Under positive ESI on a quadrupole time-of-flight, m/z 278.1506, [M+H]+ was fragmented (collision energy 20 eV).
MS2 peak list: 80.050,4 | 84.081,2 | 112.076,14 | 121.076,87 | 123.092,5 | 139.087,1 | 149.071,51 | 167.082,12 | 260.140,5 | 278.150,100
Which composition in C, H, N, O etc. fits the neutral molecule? C14H19N3O3
Q: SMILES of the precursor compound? Cc1nc(C)c(C(=O)N2CC(C)C(C(=O)O)C2)nc1C
Record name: rac-(3R,4R)-4-methyl-1-(3,5,6-trimethylpyrazine-2-carbonyl)pyrrolidine-3-carboxylic acid
